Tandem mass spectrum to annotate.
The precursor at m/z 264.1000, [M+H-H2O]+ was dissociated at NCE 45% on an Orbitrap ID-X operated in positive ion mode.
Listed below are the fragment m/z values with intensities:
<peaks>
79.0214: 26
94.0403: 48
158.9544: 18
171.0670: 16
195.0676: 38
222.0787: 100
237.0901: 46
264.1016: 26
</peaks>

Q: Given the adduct [M+H-H2O]+, what is the neutral mass? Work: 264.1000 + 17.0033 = 281.1033 Da.
A 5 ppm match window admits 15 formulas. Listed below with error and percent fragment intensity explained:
C10H20FN3OS2 +0.4 ppm, 79%
C10H12FN7O2 -1.3 ppm, 51%
C13H11N7O +2.8 ppm, 85%
C9H16FN3O6 +3.5 ppm, 85%
Equal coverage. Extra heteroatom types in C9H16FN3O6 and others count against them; C13H11N7O stands (+2.8 ppm, RDBE 12).
Working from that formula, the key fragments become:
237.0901 C12H9N6+, loss of hydrogen cyanide (CHN)
195.0676 C11H7N4+, loss of C2H3N3
171.0670 C9H7N4+, loss of C4H3N3
94.0403 C4H4N3+, loss of C9H6N4
Putative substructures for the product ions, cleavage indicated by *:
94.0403 *c1nccnc1N
With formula C13H11N7O, the structure that explains the spectrum is Nc1nccnc1C(=O)Nc1ccccc1-c1ncn[nH]1.
